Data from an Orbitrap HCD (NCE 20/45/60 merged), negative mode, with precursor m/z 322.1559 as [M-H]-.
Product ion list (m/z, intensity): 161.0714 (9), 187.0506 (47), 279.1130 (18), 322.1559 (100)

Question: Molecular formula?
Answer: C19H21N3O2
Question: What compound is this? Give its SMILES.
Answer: c1(NC(=O)c2ccccc2CCNC)ccc2c(c1)CCC(=O)N2
